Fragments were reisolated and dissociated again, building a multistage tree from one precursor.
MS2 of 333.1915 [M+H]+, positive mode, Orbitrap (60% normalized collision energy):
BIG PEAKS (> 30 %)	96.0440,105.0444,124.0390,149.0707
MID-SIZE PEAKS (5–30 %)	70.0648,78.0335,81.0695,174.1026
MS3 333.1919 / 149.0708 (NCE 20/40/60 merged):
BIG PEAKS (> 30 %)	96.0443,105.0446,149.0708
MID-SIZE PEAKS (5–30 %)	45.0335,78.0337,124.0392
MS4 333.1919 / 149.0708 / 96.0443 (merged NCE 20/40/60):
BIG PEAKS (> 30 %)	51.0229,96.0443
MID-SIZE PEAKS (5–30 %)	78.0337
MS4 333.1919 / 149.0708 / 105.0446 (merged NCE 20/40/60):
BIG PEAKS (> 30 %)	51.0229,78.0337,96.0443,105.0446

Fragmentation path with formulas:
C17H25N4O3+, minus C9H16N2O2 gives C8H9N2O+, minus C3H3N gives C5H6NO+
C17H25N4O3+, minus C9H16N2O2 gives C8H9N2O+, minus C2H4O gives C6H5N2+
1. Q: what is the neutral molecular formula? C17H24N4O3
2. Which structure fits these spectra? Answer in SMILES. O=C(NC1CCC(O)CC1)N1CCN(C(=O)c2ccccn2)CC1
3. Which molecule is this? 4-(pyridine-2-carbonyl)-N-[(1r,4r)-4-hydroxycyclohexyl]piperazine-1-carboxamide
